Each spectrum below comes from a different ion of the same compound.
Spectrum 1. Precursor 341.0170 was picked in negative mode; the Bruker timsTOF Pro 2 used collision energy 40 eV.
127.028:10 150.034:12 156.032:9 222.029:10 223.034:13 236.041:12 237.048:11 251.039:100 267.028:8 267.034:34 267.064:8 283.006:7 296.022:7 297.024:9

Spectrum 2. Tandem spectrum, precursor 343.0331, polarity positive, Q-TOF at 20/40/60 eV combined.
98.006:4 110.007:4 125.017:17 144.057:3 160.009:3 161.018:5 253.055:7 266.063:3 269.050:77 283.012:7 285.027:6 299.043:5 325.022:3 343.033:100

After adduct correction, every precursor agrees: 342.0243 from 341.0170 as [M-H]-; 342.0258 from 343.0331 as [M+H]+.
formula	C15H10N4O2S2
fragments	from the [M-H]- precursor, 296.022 C14H8N4S2-; 251.039 C13H7N4S-
smiles	O=C(O)CSc1nc2ccccc2c2nc(-c3ccsc3)nn12
